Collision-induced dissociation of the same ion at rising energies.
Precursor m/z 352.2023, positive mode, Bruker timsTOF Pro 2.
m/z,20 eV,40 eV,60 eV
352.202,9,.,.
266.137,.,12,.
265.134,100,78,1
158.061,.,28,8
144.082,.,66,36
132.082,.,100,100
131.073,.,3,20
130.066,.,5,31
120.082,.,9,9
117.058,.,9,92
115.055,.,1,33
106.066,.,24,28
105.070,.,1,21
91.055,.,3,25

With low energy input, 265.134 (C17H17N2O+) is the prominent product ion; with high energy input, 132.082 (C9H10N+) is.
Adduct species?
[M+H]+
Fragment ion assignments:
265.134 C17H17N2O+, 158.061 C10H8NO+, 144.082 C10H10N+, 132.082 C9H10N+, 131.073 C9H9N+, 130.066 C9H8N+, 117.058 C8H7N+, 115.055 C9H7+
Which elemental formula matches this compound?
C21H25N3O2
Identify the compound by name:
3-({2-[(morpholin-4-yl)methyl]phenyl}amino)-1-phenylpyrrolidin-2-one
Structure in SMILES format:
O=C1C(Nc2ccccc2CN2CCOCC2)CCN1c1ccccc1
